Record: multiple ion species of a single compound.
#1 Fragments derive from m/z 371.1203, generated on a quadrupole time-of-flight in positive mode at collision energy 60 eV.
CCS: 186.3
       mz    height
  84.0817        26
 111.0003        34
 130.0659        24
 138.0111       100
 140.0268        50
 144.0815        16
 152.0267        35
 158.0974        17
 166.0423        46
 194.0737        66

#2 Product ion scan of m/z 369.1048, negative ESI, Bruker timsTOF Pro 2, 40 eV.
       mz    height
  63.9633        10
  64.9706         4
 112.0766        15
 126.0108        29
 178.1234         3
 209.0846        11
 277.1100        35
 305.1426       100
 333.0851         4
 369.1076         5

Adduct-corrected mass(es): 370.1130 from 371.1203 as [M+H]+; 370.1121 from 369.1048 as [M-H]-.
FORMULA: C17H23ClN2O3S
FRAGMENTS: from the [M-H]- precursor, 305.1426 C17H22ClN2O-; 277.1100 C15H18ClN2O-; 209.0846 C11H14ClN2-; 126.0108 C6H5ClN-; 112.0766 C6H10NO-
SMILES: O=C(NC1CCCN(c2ccccc2Cl)C1)C1CCS(=O)(=O)CC1
